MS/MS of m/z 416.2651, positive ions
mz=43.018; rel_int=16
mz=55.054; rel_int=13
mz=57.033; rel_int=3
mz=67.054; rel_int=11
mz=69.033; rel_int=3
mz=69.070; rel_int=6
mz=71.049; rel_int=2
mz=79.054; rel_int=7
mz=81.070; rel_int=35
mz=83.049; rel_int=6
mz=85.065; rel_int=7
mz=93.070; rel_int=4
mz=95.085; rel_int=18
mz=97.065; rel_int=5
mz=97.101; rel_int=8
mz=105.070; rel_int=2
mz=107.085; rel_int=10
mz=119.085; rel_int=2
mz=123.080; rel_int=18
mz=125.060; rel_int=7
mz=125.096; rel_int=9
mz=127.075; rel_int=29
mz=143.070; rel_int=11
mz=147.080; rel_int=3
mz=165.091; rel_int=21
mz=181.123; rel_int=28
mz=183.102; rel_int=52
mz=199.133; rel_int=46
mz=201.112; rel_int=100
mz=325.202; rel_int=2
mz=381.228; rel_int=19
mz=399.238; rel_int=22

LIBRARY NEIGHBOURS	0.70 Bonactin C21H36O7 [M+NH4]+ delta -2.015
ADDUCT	[M+NH4]+
NEUTRAL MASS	398.2305
CANDIDATE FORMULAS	C20H32F2N4S (-0.8 ppm), C22H30N4O3 (-1.3 ppm), C21H34O7 (+2.1 ppm); 29 CHNOPSFCl formulas within 5 ppm
FORMULA	C21H34O7
NEUTRAL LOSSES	H3N (ammonia from the adduct) to 399.238
CLASS	Dicarboxylic acids and derivatives
SMILES	CCC(CC1CCC(C(C)C(=O)O)O1)OC(=O)C(C)C1CCC(CC(C)=O)O1
INSTRUMENT	Orbitrap ID-X
COLLISION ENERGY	stepped or merged NCE 15/20/60
